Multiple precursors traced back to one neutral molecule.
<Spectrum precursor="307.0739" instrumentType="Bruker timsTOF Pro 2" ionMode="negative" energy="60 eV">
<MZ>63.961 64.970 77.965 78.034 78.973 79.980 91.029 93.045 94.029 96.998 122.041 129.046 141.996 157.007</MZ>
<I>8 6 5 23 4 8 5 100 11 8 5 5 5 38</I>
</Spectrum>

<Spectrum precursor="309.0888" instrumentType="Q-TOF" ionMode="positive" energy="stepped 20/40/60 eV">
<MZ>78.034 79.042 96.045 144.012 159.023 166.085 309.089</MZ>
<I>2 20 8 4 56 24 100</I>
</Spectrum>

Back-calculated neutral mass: 308.0812 from 307.0739 as [M-H]-; 308.0815 from 309.0888 as [M+H]+.
FORMULA: C12H15F3N2O2S
FRAGMENTS: from the [M-H]- precursor, 157.007 C5H5N2O2S-, 79.980 H2NO2S-, 78.034 C5H4N-, 64.970 HO2S-, 63.961 O2S-
SMILES: O=S(=O)(NC1CCC(C(F)(F)F)CC1)c1cccnc1
